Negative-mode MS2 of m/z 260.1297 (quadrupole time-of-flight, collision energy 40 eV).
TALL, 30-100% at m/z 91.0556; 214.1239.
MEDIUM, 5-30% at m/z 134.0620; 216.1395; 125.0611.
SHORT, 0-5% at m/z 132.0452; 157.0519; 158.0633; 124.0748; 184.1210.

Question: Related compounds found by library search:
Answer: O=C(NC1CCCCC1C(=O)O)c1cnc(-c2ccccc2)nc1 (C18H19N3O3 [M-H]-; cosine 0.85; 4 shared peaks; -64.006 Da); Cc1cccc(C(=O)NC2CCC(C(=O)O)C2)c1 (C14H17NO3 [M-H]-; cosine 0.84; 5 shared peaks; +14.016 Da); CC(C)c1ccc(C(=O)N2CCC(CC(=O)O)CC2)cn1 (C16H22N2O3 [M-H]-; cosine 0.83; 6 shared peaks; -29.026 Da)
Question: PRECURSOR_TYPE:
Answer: [M-H]-
Question: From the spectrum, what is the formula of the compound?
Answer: C15H19NO3
Question: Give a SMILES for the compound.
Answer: Cc1ccccc1C(=O)NC1(C(=O)O)CCCCC1
